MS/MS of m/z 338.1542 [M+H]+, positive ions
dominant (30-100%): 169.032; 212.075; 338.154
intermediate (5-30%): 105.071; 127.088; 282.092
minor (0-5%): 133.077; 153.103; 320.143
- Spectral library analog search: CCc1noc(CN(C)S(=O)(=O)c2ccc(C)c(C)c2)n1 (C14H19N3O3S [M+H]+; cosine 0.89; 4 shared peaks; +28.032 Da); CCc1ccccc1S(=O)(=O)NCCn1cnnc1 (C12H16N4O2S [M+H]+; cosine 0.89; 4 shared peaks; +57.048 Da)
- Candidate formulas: C11H18F3N7O2 (-1.4 ppm), C16H23N3O3S (+2.7 ppm), C16H23F4NS (-5.4 ppm), C14H22F3N3OS (+10.0 ppm); 47 CHNOPSFCl formulas within 10 ppm
- Neutral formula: C16H23N3O3S
- Which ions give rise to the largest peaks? 212.075 C10H14NO2S+; 169.032 C8H9O2S+; 105.071 C8H9+
- Can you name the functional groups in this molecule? sulfonamide, benzene ring
- Candidate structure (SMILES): Cc1ccc(S(=O)(=O)NC(C)c2nc(C(C)(C)C)no2)cc1C
- Instrument: Bruker timsTOF Pro 2
- Energy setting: 20 eV
- CCS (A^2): 181.8
